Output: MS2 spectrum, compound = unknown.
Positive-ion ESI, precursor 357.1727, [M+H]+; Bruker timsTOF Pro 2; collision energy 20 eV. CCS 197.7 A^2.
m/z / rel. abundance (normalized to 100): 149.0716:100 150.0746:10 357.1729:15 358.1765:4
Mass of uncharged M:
356.1649
Which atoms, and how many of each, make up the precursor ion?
C19H22FN4O2+
Best-fit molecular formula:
C19H21FN4O2
Substance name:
6-(dimethylamino)-N-{1-[(4-fluorophenyl)methyl]-2-oxopyrrolidin-3-yl}pyridine-3-carboxamide
In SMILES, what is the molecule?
CN(C)c1ccc(C(=O)NC2CCN(Cc3ccc(F)cc3)C2=O)cn1
